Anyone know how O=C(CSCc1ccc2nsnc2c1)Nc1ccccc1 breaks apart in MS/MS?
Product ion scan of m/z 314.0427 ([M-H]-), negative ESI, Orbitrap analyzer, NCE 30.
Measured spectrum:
41.0027 : 0.42 = C2HO-;
41.9980 : 0.06 = CNO-;
92.0499 : 0.44 = C6H6N-;
131.0368 : 0.04;
134.0603 : 0.11 = C8H8NO-;
137.0171 : 0.05 = C6H5N2S-;
161.0170 : 0.31;
179.9811 : 1.00 = C7H4N2S2-;
188.0041 : 0.10;
195.0045 : 0.44 = C8H7N2S2-;
252.0590 : 0.16;
280.0540 : 0.71;
314.0410 : 0.05 = C15H12N3OS2-
